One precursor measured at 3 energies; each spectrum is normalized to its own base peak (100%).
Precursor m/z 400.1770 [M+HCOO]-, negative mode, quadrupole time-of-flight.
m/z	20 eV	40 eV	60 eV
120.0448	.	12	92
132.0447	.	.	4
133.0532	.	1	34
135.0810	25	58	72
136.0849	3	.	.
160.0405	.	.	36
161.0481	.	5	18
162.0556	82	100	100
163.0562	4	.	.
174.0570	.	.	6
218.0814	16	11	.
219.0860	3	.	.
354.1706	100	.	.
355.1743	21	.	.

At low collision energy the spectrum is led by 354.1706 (C21H24NO4-); at high energy, 162.0556 (C9H8NO2-) takes over.
Q: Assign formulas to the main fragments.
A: 354.1706 C21H24NO4-, 218.0814 C12H12NO3-, 162.0556 C9H8NO2-, 161.0481 C9H7NO2-, 160.0405 C9H6NO2-, 135.0810 C9H11O-, 133.0532 C8H7NO-, 120.0448 C7H6NO-
Q: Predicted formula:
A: C21H25NO4
Q: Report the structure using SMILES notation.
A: CC(C)c1ccccc1OCC(O)COc1ccc2c(c1)NC(=O)CC2
